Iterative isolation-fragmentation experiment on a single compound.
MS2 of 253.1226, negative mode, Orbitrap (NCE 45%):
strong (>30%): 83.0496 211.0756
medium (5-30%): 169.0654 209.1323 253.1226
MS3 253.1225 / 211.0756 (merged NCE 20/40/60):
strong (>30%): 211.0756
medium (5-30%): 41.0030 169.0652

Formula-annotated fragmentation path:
C17H17O2-, minus C3H6 gives C14H11O2-
Adduct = [M-H]-
Formula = C17H18O2
Class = Stilbenes
Smiles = CC(C)c1c(O)cc(C=Cc2ccccc2)cc1O
Name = Benvitimod
